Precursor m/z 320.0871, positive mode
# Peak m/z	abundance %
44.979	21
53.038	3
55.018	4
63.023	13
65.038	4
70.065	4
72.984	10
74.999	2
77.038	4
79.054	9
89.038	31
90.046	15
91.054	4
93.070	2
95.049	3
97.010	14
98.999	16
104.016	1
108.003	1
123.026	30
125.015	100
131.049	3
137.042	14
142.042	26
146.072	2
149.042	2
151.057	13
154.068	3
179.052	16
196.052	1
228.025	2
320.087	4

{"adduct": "[M+H]+", "formula": "C17H18ClNOS", "diagnostic_ions": "125.015 = chlorobenzyl; 91.054 = benzyl/tropylium", "smiles": "C(=O)(CCSc1ccc(C)cc1)NCc1ccccc1Cl", "instrument": "Orbitrap ID-X, MSn scans merged into one pseudo-MS2", "collision_energy": "NCE 20/30/40/60 merged"}
